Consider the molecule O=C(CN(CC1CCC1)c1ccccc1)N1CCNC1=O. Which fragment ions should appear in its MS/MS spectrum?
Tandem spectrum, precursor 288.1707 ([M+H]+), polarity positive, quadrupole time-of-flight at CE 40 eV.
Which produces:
m/z (Th);abundance
69.0704;22
77.0388;48
79.0545;42
87.0555;137
99.0557;74
106.0656;999
127.0508;538
134.0605;49
174.1286;149
202.0976;26
Collision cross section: 167.2
